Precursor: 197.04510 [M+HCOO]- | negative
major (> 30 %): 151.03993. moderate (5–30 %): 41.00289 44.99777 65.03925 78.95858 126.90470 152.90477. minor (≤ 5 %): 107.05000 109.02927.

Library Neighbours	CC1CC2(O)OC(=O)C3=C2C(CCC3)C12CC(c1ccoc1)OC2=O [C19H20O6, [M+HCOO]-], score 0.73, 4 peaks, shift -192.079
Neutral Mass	152.0473
Formula	C8H8O3
Class	Carbonyl compounds
Groups	ketone, phenol, benzene ring
Smiles	CC(=O)c1cc(O)cc(O)c1
Name	3',5'-Dihydroxyacetophenone
Instrument	Orbitrap ID-X
Collision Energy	stepped or merged NCE 20/30/60
